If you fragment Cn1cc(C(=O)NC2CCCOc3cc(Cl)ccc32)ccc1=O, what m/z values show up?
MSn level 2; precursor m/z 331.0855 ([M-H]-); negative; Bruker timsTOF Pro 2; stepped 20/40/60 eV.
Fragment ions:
strong (>30%): 151.0515 179.0274 331.0856
medium (5-30%): 108.0456 126.9960 254.0698
weak (<5%): 107.0377 162.0442 222.0323 290.0459
